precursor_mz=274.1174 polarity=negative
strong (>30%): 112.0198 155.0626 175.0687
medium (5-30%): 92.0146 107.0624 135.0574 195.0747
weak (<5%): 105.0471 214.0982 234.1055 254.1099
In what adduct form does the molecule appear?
[M-H]-
Candidate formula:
C12H16F3N3O
Calc. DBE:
5
Identify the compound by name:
(3S,4S)-1-methyl-N-[(1H-pyrrol-2-yl)methyl]-4-(trifluoromethyl)pyrrolidine-3-carboxamide
SMILES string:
CN1CC(C(=O)NCc2ccc[nH]2)C(C(F)(F)F)C1
MS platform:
Bruker timsTOF Pro 2
Collision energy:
stepped 20/40/60 eV
Collision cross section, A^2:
157.1
